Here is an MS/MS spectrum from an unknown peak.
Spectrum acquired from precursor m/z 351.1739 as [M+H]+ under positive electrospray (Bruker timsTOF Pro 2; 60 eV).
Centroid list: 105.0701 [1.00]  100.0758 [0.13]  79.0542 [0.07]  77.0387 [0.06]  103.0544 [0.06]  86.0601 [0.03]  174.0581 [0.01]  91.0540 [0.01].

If [M+H]+ is correct, the neutral compound is 351.1739 - 1.0073 = 350.1666 Da.
We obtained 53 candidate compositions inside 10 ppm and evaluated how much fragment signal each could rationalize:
C16H20F2N6O -0.1 ppm, 100%
C18H26N2O3S +0.6 ppm, 100%
C19H19FN6 +3.1 ppm, 100%
Tied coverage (C18H26N2O3S / C19H19FN6). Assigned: C18H26N2O3S | +0.6 ppm | RDBE 7
Given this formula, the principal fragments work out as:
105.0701 C8H9+, loss of C10H18N2O3S
103.0544 C8H7+, loss of C10H20N2O3S
100.0758 C5H10NO+, loss of C13H17NO2S; methylene-morpholinium
79.0542 C6H7+, loss of C12H20N2O3S
77.0387 C6H5+, loss of C12H22N2O3S; phenyl
Solution: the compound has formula C18H26N2O3S and SMILES CCC(NC(=O)CSCC(=O)N1CCOCC1)c1ccc(C)cc1.
